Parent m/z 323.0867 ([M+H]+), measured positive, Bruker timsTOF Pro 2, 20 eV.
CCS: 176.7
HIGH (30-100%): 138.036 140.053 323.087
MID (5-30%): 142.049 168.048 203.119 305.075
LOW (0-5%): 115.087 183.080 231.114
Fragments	305.075 C15H14FN2O2S+; 140.053 C7H10NS+; 138.036 C7H5FNO+
Formula	C15H15FN2O3S
Groups	carboxylic acid; amide; benzene ring; thiazole; aryl fluoride
Smiles	CC(C)c1nc(CC(=O)Nc2ccc(F)c(C(=O)O)c2)cs1
